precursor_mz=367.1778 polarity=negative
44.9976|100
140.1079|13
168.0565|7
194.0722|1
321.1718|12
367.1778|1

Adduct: [M+HCOO]-
Formula: C19H22N4O
Neutral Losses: CH2O2 (formic acid from the adduct) to 321.1718
Smiles: CC(C)(C)NC(=O)C1CCN(c2cc(C#N)c3ccccc3n2)C1
Name: N-tert-butyl-1-(4-cyanoquinolin-2-yl)pyrrolidine-3-carboxamide
Instrument: Orbitrap ID-X, MSn scans merged into one pseudo-MS2
Collision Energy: merged NCE 15/20/40/60
